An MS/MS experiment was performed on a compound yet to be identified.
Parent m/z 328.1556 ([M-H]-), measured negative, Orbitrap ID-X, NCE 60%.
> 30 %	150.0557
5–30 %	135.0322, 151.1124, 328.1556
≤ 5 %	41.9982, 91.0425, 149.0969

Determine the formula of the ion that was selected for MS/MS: C19H22NO4-. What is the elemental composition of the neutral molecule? C19H23NO4. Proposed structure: COC(=O)c1ccc(NC(=O)C23CCC(C)(C(=O)C2)C3(C)C)cc1.
